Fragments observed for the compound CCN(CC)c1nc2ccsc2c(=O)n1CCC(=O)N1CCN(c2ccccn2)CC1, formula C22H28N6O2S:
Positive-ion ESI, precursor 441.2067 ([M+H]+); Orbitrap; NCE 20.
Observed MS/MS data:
strong [>30%]	278.0957 441.2060
medium [5-30%]	218.1286 224.0851
